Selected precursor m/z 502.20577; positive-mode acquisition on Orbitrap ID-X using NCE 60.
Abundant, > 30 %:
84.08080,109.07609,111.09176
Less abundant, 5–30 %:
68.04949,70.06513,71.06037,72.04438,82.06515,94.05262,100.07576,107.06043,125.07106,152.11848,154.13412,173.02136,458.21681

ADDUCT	[M+H]+
FORMULA	C25H26F3N5O3
SMILES	CN(C)c1nc(Cc2ccc(NC(=O)c3ccc(C(F)(F)F)cc3)cc2)nc(N(C)C)c1CC(=O)O
